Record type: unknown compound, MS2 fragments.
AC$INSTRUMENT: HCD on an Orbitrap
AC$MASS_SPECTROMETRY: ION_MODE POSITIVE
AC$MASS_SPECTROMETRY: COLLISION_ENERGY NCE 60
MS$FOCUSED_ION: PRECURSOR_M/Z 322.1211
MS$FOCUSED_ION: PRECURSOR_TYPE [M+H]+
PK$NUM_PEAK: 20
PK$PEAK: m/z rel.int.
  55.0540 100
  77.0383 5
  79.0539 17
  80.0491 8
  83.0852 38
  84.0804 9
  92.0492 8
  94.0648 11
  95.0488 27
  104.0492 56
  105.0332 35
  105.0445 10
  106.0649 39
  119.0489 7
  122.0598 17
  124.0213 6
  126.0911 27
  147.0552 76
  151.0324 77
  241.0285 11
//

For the [M+H]+ case the neutral comes to 322.1211 - 1.0073 = 321.1138 Da.
How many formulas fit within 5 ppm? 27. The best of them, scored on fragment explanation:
C10H20ClN7OS -0.1 ppm, 85%
C9H20N7O2PS +0.4 ppm, 100%
C15H19N3O3S -2.8 ppm, 98%
C13H18F3N3OS +4.8 ppm, 98%
Candidate C15H19N3O3S preferred (-2.8 ppm, RDBE 8); candidates such as C9H20N7O2PS achieve the same coverage only with more heteroatom kinds.
Going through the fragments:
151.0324 C7H7N2S+, loss of C8H13NO3
147.0552 C8H7N2O+, loss of C7H13NO2S
126.0911 C7H12NO+, loss of C8H8N2O2S
122.0598 C7H8NO+, loss of C8H12N2O2S
106.0649 C7H8N+, loss of C8H12N2O3S
104.0492 C7H6N+, loss of C8H14N2O3S
95.0488 C6H7O+, loss of C9H13N3O2S
83.0852 C6H11+, loss of C9H9N3O3S
55.0540 C4H7+, loss of C11H13N3O3S
Annotation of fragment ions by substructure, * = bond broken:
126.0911 *C(=O)N1CCC(C)CC1
106.0649 *c1ccccc1N(*)C
104.0492 *c1ccccc1N(*)C
83.0852 *CCC(C)CC*
ID: CC1CCN(C(=O)C2=NN(C)c3ccccc3S2(=O)=O)CC1  FORMULA: C15H19N3O3S
